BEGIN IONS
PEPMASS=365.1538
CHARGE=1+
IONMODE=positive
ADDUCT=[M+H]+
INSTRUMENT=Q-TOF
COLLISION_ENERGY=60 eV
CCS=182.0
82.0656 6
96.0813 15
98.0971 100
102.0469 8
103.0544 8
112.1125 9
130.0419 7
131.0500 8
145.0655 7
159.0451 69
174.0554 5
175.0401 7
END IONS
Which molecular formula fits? C18H24N2O4S. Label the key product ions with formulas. 159.0451 C10H7O2+; 112.1125 C7H14N+; 103.0544 C8H7+; 98.0971 C6H12N+; 96.0813 C6H10N+. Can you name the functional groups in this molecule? amide, sulfone, primary amine, benzene ring, piperidine, furan. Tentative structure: C(N)C1C(C)CCCN1C(=O)c1oc2ccccc2c1CS(C)(=O)=O.
